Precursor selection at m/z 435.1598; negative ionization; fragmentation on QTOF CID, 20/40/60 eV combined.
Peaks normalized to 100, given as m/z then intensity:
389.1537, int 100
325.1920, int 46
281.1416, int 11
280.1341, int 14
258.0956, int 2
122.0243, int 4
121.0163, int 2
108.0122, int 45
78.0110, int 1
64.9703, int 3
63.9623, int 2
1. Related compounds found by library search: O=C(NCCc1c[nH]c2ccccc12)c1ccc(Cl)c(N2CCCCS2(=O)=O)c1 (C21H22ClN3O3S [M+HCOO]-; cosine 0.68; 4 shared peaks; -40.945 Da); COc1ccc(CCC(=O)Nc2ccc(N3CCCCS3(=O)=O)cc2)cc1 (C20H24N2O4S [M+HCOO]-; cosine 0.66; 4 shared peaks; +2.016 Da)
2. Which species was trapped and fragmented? [M+HCOO]-
3. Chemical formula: C20H26N2O4S
4. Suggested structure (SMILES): Cc1cccc(C2(NC(=O)c3cc(S(=O)(=O)N(C)C)oc3C)CCCC2)c1
